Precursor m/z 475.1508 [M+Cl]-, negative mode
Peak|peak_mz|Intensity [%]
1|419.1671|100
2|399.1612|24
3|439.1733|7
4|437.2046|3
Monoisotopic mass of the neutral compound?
440.1824
Determine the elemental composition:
C24H23F3N4O
Formula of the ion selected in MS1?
C24H23ClF3N4O-
Q: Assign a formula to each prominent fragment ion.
439.1733 C24H22F3N4O-; 419.1671 C24H21F2N4O-; 399.1612 C24H20FN4O-
From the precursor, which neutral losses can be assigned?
ClH (hydrogen chloride) to 439.1733
Inferred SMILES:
CC(C)c1ccc(NC(=O)c2c(-c3cc(F)ccc3F)ccnc2N2CCC(F)C2)cn1
Name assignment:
Nav1.1 activator 1
Which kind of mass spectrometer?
Orbitrap ID-X
CE:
NCE 20
